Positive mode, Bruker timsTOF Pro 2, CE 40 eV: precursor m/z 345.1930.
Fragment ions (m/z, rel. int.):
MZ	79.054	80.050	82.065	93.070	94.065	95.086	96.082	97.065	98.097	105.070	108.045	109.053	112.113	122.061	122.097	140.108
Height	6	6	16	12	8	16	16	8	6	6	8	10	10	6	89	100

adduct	[M+H]+
neutral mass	344.1848
candidate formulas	C18H24N4O3 (+2.6 ppm), C12H25N8O2P (+5.6 ppm), C15H25F5N2O (-8.7 ppm), C16H23F3N4O (+9.7 ppm); 42 CHNOPSFCl formulas within 10 ppm
formula	C18H24N4O3
smiles	n1oc(COc2ccc(NC(=O)CCC3CCNCC3)cc2)nc1C
